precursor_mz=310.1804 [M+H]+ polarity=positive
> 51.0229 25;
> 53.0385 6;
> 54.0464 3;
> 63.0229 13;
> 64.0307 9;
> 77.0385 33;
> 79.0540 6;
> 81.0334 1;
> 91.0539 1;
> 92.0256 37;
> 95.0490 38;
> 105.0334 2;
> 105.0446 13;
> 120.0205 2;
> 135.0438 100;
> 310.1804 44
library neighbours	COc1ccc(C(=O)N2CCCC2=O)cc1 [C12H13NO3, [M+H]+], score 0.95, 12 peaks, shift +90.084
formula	C20H23NO2
fragments	135.0438 C8H7O2+; 95.0490 C6H7O+; 92.0256 C6H4O+
diagnostic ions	135.0438 = methylenedioxybenzyl or methoxybenzoyl, 105.0334 = benzoyl, 77.0385 = phenyl
rdbe	10
smiles	COc1ccccc1C(=O)N1CCC(Cc2ccccc2)CC1
instrument	Orbitrap ID-X, MSn scans merged into one pseudo-MS2
collision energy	NCE 20/30/40/60 merged
